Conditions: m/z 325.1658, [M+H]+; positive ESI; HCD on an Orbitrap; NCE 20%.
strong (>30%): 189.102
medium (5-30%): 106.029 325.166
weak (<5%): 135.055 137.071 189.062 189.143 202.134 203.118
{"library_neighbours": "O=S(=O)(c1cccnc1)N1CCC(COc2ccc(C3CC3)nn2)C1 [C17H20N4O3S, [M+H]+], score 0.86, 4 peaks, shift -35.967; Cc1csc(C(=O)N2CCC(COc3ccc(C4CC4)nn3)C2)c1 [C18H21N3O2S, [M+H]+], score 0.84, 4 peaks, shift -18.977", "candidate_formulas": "C14H25FO7 (+0.3 ppm), C18H20N4O2 (-0.3 ppm), C10H22ClFN8O (-1.2 ppm), C13H20F4N4O (+3.7 ppm), C15H26F2O3S (+4.5 ppm); 18 CHNOPSFCl formulas within 5 ppm", "formula": "C18H20N4O2", "fragments": "202.134 C12H16N3+; 189.102 C11H13N2O+; 106.029 C6H4NO+", "rdbe": "11"}
